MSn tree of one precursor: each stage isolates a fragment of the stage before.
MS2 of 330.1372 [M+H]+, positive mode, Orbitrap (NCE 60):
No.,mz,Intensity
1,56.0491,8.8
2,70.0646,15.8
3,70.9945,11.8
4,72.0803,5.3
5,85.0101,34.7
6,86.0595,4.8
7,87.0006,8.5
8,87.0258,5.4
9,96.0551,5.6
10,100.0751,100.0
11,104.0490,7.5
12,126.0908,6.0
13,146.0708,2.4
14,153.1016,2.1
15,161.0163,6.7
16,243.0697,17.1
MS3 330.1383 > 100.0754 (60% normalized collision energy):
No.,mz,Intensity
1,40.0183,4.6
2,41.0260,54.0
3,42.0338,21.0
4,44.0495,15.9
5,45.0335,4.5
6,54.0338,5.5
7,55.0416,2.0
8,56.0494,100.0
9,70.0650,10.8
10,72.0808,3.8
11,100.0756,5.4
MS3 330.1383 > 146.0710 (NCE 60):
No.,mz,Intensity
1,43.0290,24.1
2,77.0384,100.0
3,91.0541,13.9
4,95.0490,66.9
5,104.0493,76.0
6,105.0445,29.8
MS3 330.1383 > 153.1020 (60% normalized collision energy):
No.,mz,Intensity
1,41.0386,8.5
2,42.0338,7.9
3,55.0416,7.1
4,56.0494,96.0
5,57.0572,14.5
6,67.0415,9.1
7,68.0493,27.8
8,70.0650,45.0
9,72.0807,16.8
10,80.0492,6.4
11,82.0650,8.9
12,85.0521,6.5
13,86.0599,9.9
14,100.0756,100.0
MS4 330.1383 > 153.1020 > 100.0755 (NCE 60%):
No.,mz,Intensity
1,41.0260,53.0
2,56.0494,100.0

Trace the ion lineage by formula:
C16H20N5OS+ -(C11H10N4S)-> C5H10NO+
FORMULA: C16H19N5OS
SMILES: C1COCCN1CCCc1nn2c(-c3ccccc3)nnc2s1
